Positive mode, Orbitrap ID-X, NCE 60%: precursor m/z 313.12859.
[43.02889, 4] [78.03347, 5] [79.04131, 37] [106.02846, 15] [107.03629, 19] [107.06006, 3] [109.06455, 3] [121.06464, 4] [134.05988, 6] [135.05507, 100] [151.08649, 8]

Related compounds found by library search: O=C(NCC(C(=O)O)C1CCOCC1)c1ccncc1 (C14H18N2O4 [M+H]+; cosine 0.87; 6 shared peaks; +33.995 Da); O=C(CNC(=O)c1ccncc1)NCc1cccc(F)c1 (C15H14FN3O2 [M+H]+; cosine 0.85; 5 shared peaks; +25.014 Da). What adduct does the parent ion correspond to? [M+H]+. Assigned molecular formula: C16H16N4O3. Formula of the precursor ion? C16H17N4O3+. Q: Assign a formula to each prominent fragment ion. 135.05507 C7H7N2O+, 106.02846 C6H4NO+, 79.04131 C5H5N+. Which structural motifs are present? amide; methoxy; benzene ring; pyridine. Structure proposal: COc1ccc(C=NNC(=O)CNC(=O)c2ccncc2)cc1.
